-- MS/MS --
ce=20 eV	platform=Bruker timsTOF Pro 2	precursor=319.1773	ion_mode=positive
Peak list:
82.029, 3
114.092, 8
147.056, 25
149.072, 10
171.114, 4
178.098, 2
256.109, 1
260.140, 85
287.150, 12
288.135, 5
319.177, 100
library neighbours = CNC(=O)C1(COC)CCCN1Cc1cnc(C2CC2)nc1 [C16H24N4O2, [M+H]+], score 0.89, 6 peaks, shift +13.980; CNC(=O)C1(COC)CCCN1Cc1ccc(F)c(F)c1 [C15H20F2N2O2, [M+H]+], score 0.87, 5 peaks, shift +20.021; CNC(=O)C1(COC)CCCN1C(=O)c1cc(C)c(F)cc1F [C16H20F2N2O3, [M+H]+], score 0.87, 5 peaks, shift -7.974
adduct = [M+H]+
candidate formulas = C16H22N4O3 (+2.6 ppm), C9H19FN10O2 (+7.5 ppm), C16H25ClF2N2 (+8.1 ppm), C11H20F2N8O (-8.8 ppm); 23 CHNOPSFCl formulas within 10 ppm
formula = C16H22N4O3
fragments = 287.150 C15H19N4O2+, 260.140 C14H18N3O2+, 149.072 C8H9N2O+, 147.056 C8H7N2O+, 114.092 C6H12NO+
neutral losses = CH4O (methanol) to 287.150
smiles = CNC(=O)C1(COC)CCCN1C(=O)c1cnc(C2CC2)nc1
